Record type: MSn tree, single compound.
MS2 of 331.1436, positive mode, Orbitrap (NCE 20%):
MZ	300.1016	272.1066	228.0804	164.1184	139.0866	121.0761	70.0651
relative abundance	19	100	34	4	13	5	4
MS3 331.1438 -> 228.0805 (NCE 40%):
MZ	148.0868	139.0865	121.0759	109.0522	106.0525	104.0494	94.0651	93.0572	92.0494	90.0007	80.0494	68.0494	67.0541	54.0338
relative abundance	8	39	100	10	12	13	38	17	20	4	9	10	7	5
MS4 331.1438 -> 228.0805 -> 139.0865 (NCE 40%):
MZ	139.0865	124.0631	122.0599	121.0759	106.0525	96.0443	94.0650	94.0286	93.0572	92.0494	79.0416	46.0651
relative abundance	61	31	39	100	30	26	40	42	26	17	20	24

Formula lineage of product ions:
C13H23N4O4S+ -(C4H9NO2)-> C9H14N3O2S+
- Which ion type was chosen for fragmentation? [M+H]+
- Molecular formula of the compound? C13H22N4O4S
- What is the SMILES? N(CCOCC)S(=O)(=O)c1cccc(N(C)CC(=O)NC)n1
